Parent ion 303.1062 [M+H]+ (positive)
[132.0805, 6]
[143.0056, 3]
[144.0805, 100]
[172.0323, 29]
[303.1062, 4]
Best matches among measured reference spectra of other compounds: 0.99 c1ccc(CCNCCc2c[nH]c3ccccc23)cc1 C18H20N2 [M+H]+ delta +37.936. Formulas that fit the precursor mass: C17H16ClFN2 (+1.1 ppm), C9H23ClN4OS2 (-4.2 ppm), C17H18O3S (+4.2 ppm); 26 CHNOPSFCl formulas within 5 ppm. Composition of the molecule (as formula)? C17H16ClFN2. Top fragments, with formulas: 172.0323 C8H8ClFN+, 144.0805 C10H10N+, 143.0056 C7H5ClF+, 132.0805 C9H10N+. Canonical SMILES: Fc1cccc(Cl)c1CNCCc1c[nH]c2ccccc12. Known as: N-(2-chloro-6-fluorobenzyl)-2-(1H-indol-3-yl)ethanamine. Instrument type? Orbitrap ID-X. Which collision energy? NCE 20.
